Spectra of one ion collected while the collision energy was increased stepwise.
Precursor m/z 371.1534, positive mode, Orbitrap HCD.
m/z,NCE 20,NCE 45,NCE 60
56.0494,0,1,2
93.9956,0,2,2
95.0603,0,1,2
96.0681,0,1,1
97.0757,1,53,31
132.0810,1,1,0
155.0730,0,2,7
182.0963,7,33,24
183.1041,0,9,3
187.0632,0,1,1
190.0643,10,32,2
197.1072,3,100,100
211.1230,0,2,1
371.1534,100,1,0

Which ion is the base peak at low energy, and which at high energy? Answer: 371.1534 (C19H23N4O2S+) and 197.1072 (C13H13N2+), respectively.
ADDUCT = [M+H]+
FRAGMENTS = 197.1072 C13H13N2+; 190.0643 C6H12N3O2S+; 182.0963 C13H12N+; 97.0757 C5H9N2+
FORMULA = C19H22N4O2S
SMILES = Cc1cnn(C)c1S(=O)(=O)N(C)C(C)c1cccc(-c2ccncc2)c1
